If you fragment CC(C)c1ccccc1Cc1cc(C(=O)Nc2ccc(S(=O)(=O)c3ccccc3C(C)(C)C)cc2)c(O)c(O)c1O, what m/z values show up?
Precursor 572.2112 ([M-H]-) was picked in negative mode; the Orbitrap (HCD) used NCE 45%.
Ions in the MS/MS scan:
mz         rel. int.
183.1176   0.025
227.1071   0.036
239.1071   0.131
240.0423   0.023
255.1017   0.187
257.1174   0.028
283.0965   1.000
288.1052   0.022
301.1068   0.445
